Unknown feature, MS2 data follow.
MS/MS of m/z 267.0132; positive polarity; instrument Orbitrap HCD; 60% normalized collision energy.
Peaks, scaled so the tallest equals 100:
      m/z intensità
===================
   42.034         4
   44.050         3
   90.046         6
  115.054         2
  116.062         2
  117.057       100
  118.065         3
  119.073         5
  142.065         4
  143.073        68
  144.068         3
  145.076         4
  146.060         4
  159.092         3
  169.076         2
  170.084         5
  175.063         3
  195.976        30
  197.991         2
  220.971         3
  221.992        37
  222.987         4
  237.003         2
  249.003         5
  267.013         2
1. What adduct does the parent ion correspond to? [M+H]+
2. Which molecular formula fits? C11H11BrN2O
3. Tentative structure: CC1=NC(C)C(=O)Nc2cc(Br)ccc21
